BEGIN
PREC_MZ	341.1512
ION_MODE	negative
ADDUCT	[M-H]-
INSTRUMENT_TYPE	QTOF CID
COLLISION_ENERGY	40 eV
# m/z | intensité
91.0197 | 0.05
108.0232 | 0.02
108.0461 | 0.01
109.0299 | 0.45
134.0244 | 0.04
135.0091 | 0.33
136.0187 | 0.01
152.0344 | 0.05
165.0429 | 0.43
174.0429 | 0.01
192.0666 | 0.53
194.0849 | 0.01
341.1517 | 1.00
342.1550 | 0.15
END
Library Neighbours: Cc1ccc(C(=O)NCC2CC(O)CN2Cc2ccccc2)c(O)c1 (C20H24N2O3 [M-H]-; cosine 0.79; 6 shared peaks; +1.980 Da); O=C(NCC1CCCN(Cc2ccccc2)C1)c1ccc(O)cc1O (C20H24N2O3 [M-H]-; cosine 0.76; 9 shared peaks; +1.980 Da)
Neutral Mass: 342.1580
Formula: C19H22N2O4
Precursor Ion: C19H21N2O4-
Fragments: 192.0666 C10H10NO3-, 165.0429 C8H7NO3-, 152.0344 C7H6NO3-, 135.0091 C7H3O3-, 134.0244 C7H4NO2-, 109.0299 C6H5O2-, 91.0197 C6H3O-
Groups: amide; phenol; alcohol; tertiary amine; benzene ring; pyrrolidine
Smiles: O=C(NCC1CC(O)CN1Cc1ccccc1)c1ccc(O)cc1O
